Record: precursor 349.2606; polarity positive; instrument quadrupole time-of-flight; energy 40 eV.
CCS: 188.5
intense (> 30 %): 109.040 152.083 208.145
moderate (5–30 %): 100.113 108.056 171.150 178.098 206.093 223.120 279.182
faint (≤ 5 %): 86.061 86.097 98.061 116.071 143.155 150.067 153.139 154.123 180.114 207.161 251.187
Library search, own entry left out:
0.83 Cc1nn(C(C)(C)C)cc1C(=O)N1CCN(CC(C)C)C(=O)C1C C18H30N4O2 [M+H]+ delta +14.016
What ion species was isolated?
[M+H]+
Formulas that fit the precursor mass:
C16H33FN4O3 (-1.0 ppm), C19H32N4O2 (+2.3 ppm), C17H37N2O3P (-2.5 ppm), C18H36O6 (+6.1 ppm), C17H31F3N4 (+9.3 ppm); 13 CHNOPSFCl formulas within 10 ppm
Which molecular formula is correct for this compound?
C19H32N4O2
Peak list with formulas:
279.182 C14H23N4O2+; 223.120 C10H15N4O2+; 208.145 C11H18N3O+; 206.093 C10H12N3O2+; 171.150 C9H19N2O+; 152.083 C7H10N3O+; 109.040 C5H5N2O+; 100.113 C6H14N+
In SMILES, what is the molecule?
CCC(CC)n1nc(C)cc1C(=O)N1CCN(CC(C)C)C(=O)C1C
Proposed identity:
3-methyl-4-[3-methyl-1-(pentan-3-yl)-1H-pyrazole-5-carbonyl]-1-(2-methylpropyl)piperazin-2-one
